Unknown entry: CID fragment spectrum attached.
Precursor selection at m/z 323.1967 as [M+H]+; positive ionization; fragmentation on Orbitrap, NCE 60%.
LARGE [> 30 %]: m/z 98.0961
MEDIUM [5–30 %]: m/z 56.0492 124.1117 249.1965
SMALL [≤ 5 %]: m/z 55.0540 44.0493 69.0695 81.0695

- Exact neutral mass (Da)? 322.1893
- Parent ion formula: C17H27N2O4+
- Main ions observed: 124.1117 C8H14N+, 98.0961 C6H12N+, 56.0492 C3H6N+
- m/z 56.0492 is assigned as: C3H6N+
- Going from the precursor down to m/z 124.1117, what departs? C9H13NO4
- Anyone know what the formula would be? C17H26N2O4
- From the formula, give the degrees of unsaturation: 6
- What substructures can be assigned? carboxylic acid, lactam, piperazine, pyrrolidine
- Predicted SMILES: CCCC(C(=O)O)N1C(=O)C2CC3CCCCC3N2C(=O)C1C
- Proposed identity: Perindoprilat Lactam A
